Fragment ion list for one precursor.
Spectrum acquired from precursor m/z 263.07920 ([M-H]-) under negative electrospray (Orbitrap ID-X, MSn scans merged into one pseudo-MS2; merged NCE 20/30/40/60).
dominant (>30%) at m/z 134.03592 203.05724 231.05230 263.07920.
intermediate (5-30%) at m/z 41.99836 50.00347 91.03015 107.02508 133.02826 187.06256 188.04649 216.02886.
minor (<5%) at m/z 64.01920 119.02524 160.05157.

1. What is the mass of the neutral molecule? 264.0859
2. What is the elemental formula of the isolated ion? C11H11N4O4-
3. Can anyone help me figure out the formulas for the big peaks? 231.05230 C10H7N4O3-; 203.05724 C9H7N4O2-; 134.03592 C6H4N3O-
4. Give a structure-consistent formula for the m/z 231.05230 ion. C10H7N4O3-
5. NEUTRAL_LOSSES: CH4O (methanol) to 231.05230
6. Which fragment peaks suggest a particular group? 41.99836 = cyanate
7. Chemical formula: C11H12N4O4
8. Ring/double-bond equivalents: 8
9. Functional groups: ester; amide; methoxy; pyridine; imidazole
10. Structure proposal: COC(=O)C(C)NC(=O)c1ccc2[nH]c(=O)[nH]c2n1
